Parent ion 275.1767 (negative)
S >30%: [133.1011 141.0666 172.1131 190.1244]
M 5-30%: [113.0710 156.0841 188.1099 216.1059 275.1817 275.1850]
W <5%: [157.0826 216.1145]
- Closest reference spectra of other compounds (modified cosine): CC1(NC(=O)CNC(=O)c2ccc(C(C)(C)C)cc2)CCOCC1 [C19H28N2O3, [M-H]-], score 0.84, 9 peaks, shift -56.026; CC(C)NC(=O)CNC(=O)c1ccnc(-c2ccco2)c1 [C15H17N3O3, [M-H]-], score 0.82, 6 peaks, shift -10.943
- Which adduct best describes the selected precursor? [M-H]-
- Formula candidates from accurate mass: C16H24N2O2 (+0.7 ppm), C9H24N8S (-1.8 ppm), C13H25FN2O3 (-3.4 ppm), C11H25ClN6 (+3.8 ppm), C14H29O3P (-5.3 ppm); 8 CHNOPSFCl formulas within 10 ppm
- What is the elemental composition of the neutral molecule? C16H24N2O2
- Which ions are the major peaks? 190.1244 C12H16NO-; 172.1131 C12H14N-; 141.0666 C6H9N2O2-
- Proposed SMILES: CCCNC(=O)CNC(=O)c1ccc(C(C)(C)C)cc1
- Instrument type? Bruker timsTOF Pro 2
- CE: 40 eV
- Collision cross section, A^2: 179.2
